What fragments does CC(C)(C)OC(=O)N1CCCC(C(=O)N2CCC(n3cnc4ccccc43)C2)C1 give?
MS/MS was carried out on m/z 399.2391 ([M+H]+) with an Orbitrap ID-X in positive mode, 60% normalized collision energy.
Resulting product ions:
INTENSE | 70.0647, 84.0803, 112.0753, 188.1180
MODERATE | 56.0492, 82.0646, 96.0441, 119.0601, 152.1065, 165.0545, 270.1604, 299.1870
